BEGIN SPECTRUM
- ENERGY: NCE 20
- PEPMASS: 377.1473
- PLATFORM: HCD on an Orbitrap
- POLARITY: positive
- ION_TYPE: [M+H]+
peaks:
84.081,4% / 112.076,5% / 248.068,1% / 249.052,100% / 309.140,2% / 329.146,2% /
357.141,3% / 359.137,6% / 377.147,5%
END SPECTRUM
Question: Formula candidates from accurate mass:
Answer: C20H19F3N2O2 (+0.4 ppm), C22H23ClF2O (-1.4 ppm), C12H22Cl2N10 (-1.5 ppm); 55 CHNOPSFCl formulas within 5 ppm
Question: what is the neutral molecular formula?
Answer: C20H19F3N2O2
Question: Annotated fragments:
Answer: 359.137 C20H18F3N2O+, 249.052 C14H8F3O+, 112.076 C6H10NO+, 84.081 C5H10N+
Question: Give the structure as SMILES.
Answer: O=C(NC1CCCCNC1=O)c1ccccc1-c1ccc(C(F)(F)F)cc1
